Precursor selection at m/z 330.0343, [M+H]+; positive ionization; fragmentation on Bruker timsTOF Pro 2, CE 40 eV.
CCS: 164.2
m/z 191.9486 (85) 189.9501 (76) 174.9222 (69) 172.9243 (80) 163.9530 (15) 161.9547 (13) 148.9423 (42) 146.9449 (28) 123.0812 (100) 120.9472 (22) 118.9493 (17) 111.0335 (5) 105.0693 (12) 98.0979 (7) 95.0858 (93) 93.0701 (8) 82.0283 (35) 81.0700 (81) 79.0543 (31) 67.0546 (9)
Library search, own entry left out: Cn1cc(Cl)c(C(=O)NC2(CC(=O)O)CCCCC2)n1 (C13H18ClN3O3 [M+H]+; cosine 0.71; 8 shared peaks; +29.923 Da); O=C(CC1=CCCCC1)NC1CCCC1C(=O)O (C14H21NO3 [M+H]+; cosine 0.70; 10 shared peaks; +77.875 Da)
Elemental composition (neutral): C13H16BrNO4
Q: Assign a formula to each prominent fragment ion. 123.0812 C8H11O+; 95.0858 C7H11+; 81.0700 C6H9+
Enter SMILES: C1CCCCC1(CC(=O)O)NC(=O)c1coc(Br)c1
